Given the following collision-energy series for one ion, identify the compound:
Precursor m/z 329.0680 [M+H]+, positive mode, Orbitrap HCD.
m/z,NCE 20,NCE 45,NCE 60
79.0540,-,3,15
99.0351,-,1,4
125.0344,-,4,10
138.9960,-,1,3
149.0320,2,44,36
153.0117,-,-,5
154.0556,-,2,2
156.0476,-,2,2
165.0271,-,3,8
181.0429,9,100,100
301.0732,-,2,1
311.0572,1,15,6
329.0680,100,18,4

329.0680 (C13H12F3N4OS+) dominates at low energy and 181.0429 (C8H9N2OS+) at high energy.
From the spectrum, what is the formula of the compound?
C13H11F3N4OS
Resolved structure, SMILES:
O=C(Nc1nc2c(s1)CCCC2)c1nccc(C(F)(F)F)n1
